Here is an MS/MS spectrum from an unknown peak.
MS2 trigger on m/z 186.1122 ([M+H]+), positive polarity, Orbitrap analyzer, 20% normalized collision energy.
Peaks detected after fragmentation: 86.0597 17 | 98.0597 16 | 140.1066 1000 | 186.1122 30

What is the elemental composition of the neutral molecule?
C9H15NO3
Structure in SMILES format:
CC(C)C(C(=O)O)N1CCCC1=O
